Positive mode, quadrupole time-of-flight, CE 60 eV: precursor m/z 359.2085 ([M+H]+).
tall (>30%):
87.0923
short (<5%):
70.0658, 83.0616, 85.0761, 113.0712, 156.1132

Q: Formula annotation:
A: C19H26N4O3
Q: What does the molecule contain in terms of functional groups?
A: amide, nitrile, urea, benzene ring, piperazine
Q: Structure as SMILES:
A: CC(C)(C)C(=O)N1CCN(C(=O)NCCOc2ccc(C#N)cc2)CC1
